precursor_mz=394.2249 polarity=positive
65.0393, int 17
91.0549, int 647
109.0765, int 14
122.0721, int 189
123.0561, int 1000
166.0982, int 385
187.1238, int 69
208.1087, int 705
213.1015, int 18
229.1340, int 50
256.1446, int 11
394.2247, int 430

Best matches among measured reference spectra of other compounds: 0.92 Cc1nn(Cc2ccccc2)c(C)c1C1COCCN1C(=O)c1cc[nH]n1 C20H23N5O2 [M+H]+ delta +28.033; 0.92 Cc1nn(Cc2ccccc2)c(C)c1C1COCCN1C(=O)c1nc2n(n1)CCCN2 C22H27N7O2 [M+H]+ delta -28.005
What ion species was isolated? [M+H]+
Formulas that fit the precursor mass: C20H32N3O3P (-1.3 ppm), C22H27N5O2 (+2.9 ppm), C14H28F5N5O2 (+3.3 ppm), C17H27F4N5O (+6.2 ppm); 46 CHNOPSFCl formulas within 10 ppm
Molecular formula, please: C22H27N5O2
What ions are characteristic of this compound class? 91.0549 = benzyl/tropylium
Structure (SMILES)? Cc1nn(Cc2ccccc2)c(C)c1C1COCCN1C(=O)c1cc(C)n(C)n1
Putative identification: 3-(1-benzyl-3,5-dimethyl-1H-pyrazol-4-yl)-4-(1,5-dimethyl-1H-pyrazole-3-carbonyl)morpholine
Instrument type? Bruker timsTOF Pro 2
Collision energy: 20/40/60 eV combined
Collision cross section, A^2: 201.7
